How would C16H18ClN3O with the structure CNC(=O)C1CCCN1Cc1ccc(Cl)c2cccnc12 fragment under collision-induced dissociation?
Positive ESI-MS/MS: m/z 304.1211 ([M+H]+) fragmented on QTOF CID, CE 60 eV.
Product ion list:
strong (>30%): 141.0576 176.0266
medium (5-30%): 140.0499 114.0467
weak (<5%): 150.0113
